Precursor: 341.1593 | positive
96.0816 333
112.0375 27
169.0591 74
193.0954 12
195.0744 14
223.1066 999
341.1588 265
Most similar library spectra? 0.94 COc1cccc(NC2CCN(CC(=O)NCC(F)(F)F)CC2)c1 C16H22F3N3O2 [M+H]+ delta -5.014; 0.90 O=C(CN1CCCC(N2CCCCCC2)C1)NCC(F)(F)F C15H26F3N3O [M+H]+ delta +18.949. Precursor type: [M+H]+. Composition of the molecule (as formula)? C16H19F3N4O. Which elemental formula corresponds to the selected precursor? C16H20F3N4O+. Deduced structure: O=C(CN1CCCC1Cn1cnc2ccccc21)NCC(F)(F)F. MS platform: Bruker timsTOF Pro 2. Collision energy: stepped 20/40/60 eV. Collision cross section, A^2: 174.8.
